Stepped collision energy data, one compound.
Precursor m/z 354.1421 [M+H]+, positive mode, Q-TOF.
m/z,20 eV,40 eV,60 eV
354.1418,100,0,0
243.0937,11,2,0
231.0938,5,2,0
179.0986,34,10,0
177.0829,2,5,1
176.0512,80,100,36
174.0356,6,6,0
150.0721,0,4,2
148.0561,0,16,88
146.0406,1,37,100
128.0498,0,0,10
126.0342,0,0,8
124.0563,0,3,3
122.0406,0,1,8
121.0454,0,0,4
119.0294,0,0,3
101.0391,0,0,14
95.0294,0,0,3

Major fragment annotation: 243.0937 C14H12FN2O+; 176.0512 C10H7FNO+; 148.0561 C9H7FN+; 128.0498 C9H6N+; 101.0391 C8H5+. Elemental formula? C20H17F2N3O. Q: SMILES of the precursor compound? O=C(c1cnc2ccc(F)cc2c1)N1CCN(c2ccccc2F)CC1. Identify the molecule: 6-fluoro-3-[4-(2-fluorophenyl)piperazine-1-carbonyl]quinoline.
